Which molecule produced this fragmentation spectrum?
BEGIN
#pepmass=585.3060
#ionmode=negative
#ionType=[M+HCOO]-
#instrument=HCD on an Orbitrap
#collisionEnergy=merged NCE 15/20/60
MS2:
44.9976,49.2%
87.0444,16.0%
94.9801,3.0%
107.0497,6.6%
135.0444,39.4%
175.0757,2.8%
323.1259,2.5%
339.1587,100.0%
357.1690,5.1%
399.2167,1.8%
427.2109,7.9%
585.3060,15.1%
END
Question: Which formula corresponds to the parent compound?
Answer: C32H44O7
Question: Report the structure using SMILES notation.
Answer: CC(C)C(=O)OCC(=O)C12OC(C3CCCCC3)OC1CC1C3CCC4=CC(=O)C=CC4(C)C3C(O)CC12C
Question: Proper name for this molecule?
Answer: Ciclesonide
